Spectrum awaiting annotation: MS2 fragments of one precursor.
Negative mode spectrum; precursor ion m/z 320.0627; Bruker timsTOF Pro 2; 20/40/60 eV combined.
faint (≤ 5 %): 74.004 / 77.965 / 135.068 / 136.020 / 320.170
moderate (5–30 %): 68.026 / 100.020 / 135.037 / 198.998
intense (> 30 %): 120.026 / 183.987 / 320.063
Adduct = [M-H]-
Formula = C13H12FN5O2S
Name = 2-cyano-4-fluoro-N-{5H,6H,7H,8H-[1,2,4]triazolo[1,5-a]pyridin-8-yl}benzene-1-sulfonamide
Smiles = C1CC(NS(=O)(=O)c2ccc(F)cc2C#N)c2ncnn2C1
